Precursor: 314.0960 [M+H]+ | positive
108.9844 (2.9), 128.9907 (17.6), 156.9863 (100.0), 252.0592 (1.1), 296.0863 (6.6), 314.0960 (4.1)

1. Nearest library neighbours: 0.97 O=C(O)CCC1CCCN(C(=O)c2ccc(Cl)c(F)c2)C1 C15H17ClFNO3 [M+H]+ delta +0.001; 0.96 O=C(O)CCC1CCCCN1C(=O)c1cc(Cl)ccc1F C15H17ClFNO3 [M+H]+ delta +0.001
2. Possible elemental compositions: C16H12F5N (-0.9 ppm), C15H17ClFNO3 (+2.0 ppm), C10H17F2N3O4S (-6.6 ppm), C9H17F5NO3P (+6.7 ppm), C12H15N3O7 (-7.3 ppm); 52 CHNOPSFCl formulas within 10 ppm
3. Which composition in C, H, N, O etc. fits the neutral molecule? C15H17ClFNO3
4. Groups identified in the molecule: carboxylic acid; amide; benzene ring; piperidine; aryl fluoride; aryl chloride
5. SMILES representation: O=C(O)CCC1CCCN(C(=O)c2ccc(Cl)cc2F)C1
6. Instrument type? Bruker timsTOF Pro 2
7. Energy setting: stepped 20/40/60 eV
8. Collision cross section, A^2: 165.5
